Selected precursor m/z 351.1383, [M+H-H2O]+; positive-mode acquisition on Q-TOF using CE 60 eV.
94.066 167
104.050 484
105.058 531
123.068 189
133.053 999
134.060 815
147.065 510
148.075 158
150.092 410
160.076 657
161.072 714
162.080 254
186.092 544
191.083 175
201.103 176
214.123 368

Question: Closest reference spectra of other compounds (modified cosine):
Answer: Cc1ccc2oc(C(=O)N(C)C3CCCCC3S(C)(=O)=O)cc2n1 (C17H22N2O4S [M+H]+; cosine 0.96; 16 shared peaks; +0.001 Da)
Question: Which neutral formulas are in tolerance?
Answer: C17H30ClFOS2 (+1.4 ppm), C17H24N2O5S (+2.7 ppm), C20H20F4O2 (+4.5 ppm), C18H25O6P (+7.4 ppm); 95 CHNOPSFCl formulas within 10 ppm
Question: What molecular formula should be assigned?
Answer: C17H24N2O5S
Question: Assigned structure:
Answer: CS(=O)(=O)N1CCC(C(=O)N(CCC(=O)O)Cc2ccccc2)CC1
